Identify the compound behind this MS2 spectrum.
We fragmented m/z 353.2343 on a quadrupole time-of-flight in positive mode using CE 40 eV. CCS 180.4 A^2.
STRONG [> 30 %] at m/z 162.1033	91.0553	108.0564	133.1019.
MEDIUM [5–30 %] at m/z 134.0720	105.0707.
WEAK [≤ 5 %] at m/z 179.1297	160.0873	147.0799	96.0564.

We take [M+H]+, so the intact neutral weighs 353.2343 - 1.0073 = 352.2270 Da.
Accurate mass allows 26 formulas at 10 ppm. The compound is C21H28N4O (+2.0 ppm, 10 rings plus double bonds).
Explained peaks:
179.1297 C9H15N4+, loss of C12H14O
162.1033 C9H12N3+, loss of C12H17NO
134.0720 C7H8N3+, loss of C14H21NO
133.1019 C10H13+, loss of C11H16N4O
108.0564 C5H6N3+, loss of C16H23NO
105.0707 C8H9+, loss of C13H20N4O
91.0553 C7H7+, loss of C14H22N4O; benzyl/tropylium
Putative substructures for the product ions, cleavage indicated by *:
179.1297 *NC1CCN(c2ncccn2)CC1
162.1033 *C1CCN(c2ncccn2)CC1
133.1019 *C(c1ccccc1)C(C)C
105.0707 *CC(*)c1ccccc1
Identification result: 4-methyl-3-phenyl-N-[1-(pyrimidin-2-yl)piperidin-4-yl]pentanamide (C21H28N4O) with SMILES C(=O)(CC(c1ccccc1)C(C)C)NC1CCN(c2ncccn2)CC1.
